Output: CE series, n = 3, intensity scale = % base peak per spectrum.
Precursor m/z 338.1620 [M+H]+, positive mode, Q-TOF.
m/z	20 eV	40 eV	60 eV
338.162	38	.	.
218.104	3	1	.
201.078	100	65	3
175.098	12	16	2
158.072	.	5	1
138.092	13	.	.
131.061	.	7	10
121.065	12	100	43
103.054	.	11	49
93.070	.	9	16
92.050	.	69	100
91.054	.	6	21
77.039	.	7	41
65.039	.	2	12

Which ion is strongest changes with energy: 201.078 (C10H9N4O+) at the low end, 92.050 (C6H6N+) at the high end.
Q: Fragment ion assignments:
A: 201.078 C10H9N4O+; 175.098 C9H11N4+; 138.092 C8H12NO+; 121.065 C8H9O+; 103.054 C8H7+; 93.070 C7H9+; 92.050 C6H6N+; 91.054 C7H7+
Q: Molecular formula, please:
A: C18H19N5O2
Q: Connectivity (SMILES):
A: O=C(NCCc1ccccc1O)Nc1ccn(Cc2ccccn2)n1
Q: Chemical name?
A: 1-[2-(2-hydroxyphenyl)ethyl]-3-{1-[(pyridin-2-yl)methyl]-1H-pyrazol-3-yl}urea
